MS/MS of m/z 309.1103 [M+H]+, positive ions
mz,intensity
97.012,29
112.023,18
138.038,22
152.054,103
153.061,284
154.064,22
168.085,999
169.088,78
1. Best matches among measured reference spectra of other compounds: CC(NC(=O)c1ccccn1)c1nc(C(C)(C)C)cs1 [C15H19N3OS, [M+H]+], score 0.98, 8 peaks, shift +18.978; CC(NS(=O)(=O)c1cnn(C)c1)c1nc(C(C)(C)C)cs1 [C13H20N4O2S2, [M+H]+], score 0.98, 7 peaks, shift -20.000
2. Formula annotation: C15H20N2OS2
3. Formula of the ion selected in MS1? C15H21N2OS2+
4. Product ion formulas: 168.085 C9H14NS+; 153.061 C8H11NS+; 152.054 C8H10NS+
5. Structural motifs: amide, thiophene, thiazole
6. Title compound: N-[1-(4-tert-butyl-1,3-thiazol-2-yl)ethyl]-2-(thiophen-2-yl)acetamide
7. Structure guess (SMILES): CC(NC(=O)Cc1cccs1)c1nc(C(C)(C)C)cs1
8. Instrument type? Bruker timsTOF Pro 2
9. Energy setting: 40 eV
